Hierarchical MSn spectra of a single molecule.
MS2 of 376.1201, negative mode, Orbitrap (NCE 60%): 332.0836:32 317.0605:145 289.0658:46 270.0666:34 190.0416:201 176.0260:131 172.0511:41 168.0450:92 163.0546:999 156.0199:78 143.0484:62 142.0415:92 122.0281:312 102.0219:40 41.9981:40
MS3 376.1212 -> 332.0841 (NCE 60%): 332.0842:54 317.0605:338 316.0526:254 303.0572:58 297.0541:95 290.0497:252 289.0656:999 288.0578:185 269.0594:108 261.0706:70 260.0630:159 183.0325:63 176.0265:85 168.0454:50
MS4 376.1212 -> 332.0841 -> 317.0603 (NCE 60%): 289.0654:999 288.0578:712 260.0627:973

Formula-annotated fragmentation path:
C20H15FN5O2- -(CH4N2)-> C19H11FN3O2- -(CH3)-> C18H8FN3O2-
Fragmented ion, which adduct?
[M-H]-
Predicted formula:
C20H16FN5O2
Top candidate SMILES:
COc1ccc(C(=O)Nc2ccc(F)c(-n3nnnc3C)c2)c2ccccc12
